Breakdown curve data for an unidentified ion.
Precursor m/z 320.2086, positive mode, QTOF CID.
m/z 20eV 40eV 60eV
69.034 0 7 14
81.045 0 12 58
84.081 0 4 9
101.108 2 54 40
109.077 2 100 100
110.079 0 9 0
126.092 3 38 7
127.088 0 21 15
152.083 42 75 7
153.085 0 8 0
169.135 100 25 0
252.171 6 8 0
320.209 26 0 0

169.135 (C9H17N2O+) is most intense at low collision energy but is overtaken by 109.077 (C6H9N2+) at high collision energy.
What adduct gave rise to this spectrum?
[M+H]+
Which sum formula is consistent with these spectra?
C16H25N5O2
SMILES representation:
O=C(NCCCn1cccn1)N1CCCN(C(=O)C2CC2)CC1
